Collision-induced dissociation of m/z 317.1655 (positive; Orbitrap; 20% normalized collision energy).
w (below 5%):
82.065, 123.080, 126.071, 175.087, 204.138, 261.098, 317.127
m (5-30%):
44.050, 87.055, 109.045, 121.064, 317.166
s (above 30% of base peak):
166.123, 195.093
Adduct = [M+H]+
Formula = C18H21FN2O2
Smiles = c1cc(CNC(=O)NCCOc2cc(C)cc(C)c2)ccc1F
